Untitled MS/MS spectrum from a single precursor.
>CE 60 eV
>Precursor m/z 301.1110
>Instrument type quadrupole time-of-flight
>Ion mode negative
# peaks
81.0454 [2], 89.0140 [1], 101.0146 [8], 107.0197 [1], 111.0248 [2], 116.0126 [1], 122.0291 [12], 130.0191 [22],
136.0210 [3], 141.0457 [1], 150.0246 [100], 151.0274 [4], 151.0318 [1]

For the [M-H]- case the neutral comes to 301.1110 + 1.0073 = 302.1183 Da.
Of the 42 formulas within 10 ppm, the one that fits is C15H15FN4O2 (+1.2 ppm, RDBE 10).
Which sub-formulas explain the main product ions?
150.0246 C7H3FN2O-, loss of C8H11N2O
136.0210 C7H3FNO-, loss of C8H11N3O
122.0291 C6H3FN2-, loss of C9H11N2O2
101.0146 C6HN2-, loss of C9H13FN2O2
Proposed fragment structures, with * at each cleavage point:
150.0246 *Nc1nc2cc(F)ccc2o1
136.0210 *c1nc2cc(F)ccc2o1
Correct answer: Cn1ccnc1C1OCCC1Nc1nc2cc(F)ccc2o1 with formula C15H15FN4O2
